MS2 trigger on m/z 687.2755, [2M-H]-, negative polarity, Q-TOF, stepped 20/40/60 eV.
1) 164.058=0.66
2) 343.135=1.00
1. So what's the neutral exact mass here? 344.1419
2. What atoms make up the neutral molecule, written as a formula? C16H20N6OS
3. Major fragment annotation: 343.135 C16H19N6OS-, 164.058 C6H6N5O-
4. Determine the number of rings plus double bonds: 10
5. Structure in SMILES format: Cn1ncc2c(=O)[nH]c(NCC(c3cccs3)N3CCCC3)nc21
6. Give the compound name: 1-methyl-6-{[2-(pyrrolidin-1-yl)-2-(thiophen-2-yl)ethyl]amino}-1H,4H,5H-pyrazolo[3,4-d]pyrimidin-4-one
